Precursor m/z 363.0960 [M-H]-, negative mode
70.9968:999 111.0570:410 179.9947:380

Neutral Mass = 364.1028
Formula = C16H20N4O2S2
Name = N-[1-(ethylcarbamoyl)pyrrolidin-3-yl]-4-methyl-2-(thiophen-3-yl)-1,3-thiazole-5-carboxamide
Smiles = CCNC(=O)N1CCC(NC(=O)c2sc(-c3ccsc3)nc2C)C1
Instrument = Bruker timsTOF Pro 2
Collision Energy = 40 eV
Ccs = 196.6
